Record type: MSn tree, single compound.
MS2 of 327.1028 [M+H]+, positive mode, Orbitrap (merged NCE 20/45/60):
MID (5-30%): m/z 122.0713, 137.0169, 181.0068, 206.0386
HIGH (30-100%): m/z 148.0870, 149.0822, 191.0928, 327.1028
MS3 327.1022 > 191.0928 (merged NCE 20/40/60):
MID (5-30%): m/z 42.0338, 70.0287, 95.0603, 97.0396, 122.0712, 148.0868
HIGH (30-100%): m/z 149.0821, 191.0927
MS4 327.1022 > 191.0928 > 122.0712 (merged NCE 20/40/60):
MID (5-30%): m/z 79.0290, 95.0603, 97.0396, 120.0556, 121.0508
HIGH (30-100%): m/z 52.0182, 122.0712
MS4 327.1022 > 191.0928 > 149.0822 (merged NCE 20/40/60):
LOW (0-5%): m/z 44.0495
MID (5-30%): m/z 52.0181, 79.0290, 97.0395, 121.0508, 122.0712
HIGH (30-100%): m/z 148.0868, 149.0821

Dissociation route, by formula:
C15H15N6OS+ -(C6H4N2S)-> C9H11N4O+ -(C3H3NO)-> C6H8N3+
C15H15N6OS+ -(C6H4N2S)-> C9H11N4O+ -(C2H2O)-> C7H9N4+
- Which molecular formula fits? C15H14N6OS
- What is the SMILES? s1c(C(=O)N2CCN(c3cnccn3)CC2)nc2cnccc12
